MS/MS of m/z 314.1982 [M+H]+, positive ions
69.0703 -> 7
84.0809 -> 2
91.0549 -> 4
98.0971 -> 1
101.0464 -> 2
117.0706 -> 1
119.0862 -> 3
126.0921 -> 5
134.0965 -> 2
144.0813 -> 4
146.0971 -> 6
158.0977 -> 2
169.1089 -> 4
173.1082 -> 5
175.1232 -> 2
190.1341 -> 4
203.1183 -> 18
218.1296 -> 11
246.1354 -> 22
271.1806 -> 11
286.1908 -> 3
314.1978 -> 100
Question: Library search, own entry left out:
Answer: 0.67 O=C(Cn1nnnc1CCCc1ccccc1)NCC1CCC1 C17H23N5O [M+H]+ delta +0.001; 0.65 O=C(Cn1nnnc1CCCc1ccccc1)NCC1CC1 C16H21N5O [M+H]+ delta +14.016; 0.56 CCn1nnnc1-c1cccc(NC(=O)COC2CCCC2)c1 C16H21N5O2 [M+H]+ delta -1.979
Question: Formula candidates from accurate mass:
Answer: C9H25ClFN9 (+1.2 ppm), C17H23N5O (+2.1 ppm), C11H28ClN5O3 (+9.1 ppm); 17 CHNOPSFCl formulas within 10 ppm
Question: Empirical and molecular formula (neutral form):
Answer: C17H23N5O
Question: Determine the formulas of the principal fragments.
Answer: 246.1354 C12H16N5O+; 126.0921 C7H12NO+; 91.0549 C7H7+; 69.0703 C5H9+
Question: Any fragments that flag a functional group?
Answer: 91.0549 = benzyl/tropylium
Question: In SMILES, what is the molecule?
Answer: CC(NC(=O)Cn1nnnc1CCCc1ccccc1)C1CC1
Question: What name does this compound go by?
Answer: N-(1-cyclopropylethyl)-2-[5-(3-phenylpropyl)-1H-1,2,3,4-tetrazol-1-yl]acetamide
Question: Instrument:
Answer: Bruker timsTOF Pro 2
Question: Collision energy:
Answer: 20 eV
Question: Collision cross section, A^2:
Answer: 178.1
